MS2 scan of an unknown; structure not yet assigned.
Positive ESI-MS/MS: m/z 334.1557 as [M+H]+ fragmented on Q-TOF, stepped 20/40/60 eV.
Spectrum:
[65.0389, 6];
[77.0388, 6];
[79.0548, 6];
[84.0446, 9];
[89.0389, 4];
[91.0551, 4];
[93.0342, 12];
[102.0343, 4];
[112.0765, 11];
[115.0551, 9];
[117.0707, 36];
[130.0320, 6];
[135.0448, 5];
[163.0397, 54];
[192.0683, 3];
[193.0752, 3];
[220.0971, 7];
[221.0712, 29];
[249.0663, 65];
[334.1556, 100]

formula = C20H19N3O2
smiles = CCN(C(=O)c1nn(-c2ccccc2)c(=O)c2ccccc12)C1CC1
